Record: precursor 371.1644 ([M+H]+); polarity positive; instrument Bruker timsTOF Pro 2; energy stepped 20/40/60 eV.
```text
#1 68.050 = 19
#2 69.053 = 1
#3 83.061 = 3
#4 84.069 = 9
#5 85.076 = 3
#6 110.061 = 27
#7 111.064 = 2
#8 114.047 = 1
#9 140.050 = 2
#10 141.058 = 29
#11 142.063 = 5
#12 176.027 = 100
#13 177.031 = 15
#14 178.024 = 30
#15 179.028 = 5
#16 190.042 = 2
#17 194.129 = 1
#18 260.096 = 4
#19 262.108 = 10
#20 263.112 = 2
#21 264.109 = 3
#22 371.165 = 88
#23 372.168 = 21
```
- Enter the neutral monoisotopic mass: 370.1560
- Formula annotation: C20H23ClN4O
- Which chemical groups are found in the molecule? tertiary amine, benzene ring, pyridine, piperazine, aryl chloride
- Resolved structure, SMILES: C(c1ccc(Cl)c2cccnc12)N1CCN(Cc2c(C)noc2C)CC1
